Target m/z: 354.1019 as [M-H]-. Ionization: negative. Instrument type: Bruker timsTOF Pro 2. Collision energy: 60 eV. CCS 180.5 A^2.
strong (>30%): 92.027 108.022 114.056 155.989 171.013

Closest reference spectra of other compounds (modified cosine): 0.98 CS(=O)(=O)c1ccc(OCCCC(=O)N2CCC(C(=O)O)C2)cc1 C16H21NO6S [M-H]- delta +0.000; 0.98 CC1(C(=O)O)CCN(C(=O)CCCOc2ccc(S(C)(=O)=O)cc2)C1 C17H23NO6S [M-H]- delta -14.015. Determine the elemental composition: C16H21NO6S. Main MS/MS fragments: 171.013 C7H7O3S-; 155.989 C6H4O3S-; 114.056 C5H8NO2-; 108.022 C6H4O2-; 92.027 C6H4O-. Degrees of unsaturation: 7. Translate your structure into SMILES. CS(=O)(=O)c1ccc(OCCCC(=O)N2CCCC2C(=O)O)cc1.
